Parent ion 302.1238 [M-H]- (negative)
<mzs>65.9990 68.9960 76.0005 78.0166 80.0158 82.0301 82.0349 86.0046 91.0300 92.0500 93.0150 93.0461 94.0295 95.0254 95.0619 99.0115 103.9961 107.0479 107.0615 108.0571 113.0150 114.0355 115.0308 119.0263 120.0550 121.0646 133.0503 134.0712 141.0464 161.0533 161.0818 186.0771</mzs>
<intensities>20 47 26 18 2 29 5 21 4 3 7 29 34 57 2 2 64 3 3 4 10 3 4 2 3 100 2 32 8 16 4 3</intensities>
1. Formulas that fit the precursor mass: C8H22ClN5O5 (+0.4 ppm), C12H16F3N5O (+1.3 ppm), C14H25NO2S2 (-5.3 ppm); 30 CHNOPSFCl formulas within 10 ppm
2. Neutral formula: C12H16F3N5O
3. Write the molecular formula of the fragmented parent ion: C12H15F3N5O-
4. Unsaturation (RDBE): 6
5. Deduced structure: O=C(CN1CCn2c(nnc2C2CC2)C1)NCC(F)(F)F
6. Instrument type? Bruker timsTOF Pro 2
7. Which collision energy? 60 eV
8. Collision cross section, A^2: 170.3
